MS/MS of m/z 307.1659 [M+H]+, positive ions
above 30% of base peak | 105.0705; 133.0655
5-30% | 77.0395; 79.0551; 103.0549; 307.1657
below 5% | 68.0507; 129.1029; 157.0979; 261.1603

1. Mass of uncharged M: 306.1580
2. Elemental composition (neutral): C16H22N2O4
3. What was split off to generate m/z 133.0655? C7H14N2O3
4. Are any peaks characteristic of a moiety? 77.0395 = phenyl
5. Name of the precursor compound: 2-{[(4R)-1-(3,4-dimethylbenzoyl)-4-hydroxypyrrolidin-3-yl](methyl)amino}acetic acid
6. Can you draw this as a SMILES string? Cc1ccc(C(=O)N2CC(O)C(N(C)CC(=O)O)C2)cc1C
7. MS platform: Bruker timsTOF Pro 2
8. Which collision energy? 20/40/60 eV combined
9. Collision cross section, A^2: 173.3
